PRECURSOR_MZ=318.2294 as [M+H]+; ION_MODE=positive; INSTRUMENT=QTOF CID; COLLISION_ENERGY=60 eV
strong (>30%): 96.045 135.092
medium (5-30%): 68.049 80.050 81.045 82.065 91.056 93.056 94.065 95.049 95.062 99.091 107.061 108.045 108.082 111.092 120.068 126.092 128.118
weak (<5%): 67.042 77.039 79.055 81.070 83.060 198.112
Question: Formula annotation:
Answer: C17H27N5O
Question: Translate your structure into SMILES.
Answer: CC1CCc2n[nH]cc2C1C(=O)N1CCC(N2CCNCC2)C1
